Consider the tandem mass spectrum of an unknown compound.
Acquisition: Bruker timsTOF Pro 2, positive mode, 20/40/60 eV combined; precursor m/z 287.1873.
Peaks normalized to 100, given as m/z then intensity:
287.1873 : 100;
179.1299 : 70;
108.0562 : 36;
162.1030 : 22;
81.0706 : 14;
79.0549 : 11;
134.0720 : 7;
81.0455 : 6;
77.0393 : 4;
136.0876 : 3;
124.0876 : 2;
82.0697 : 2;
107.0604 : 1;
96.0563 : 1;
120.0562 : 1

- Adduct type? [M+H]+
- Neutral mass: 286.1794
- Precursor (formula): C16H23N4O+
- Any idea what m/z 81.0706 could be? C6H9+
- Neutral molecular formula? C16H22N4O
- Functional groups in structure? amide, aniline nitrogen, piperidine
- What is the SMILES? O=C(NC1CCN(c2cccnn2)CC1)C1CC1C1CC1
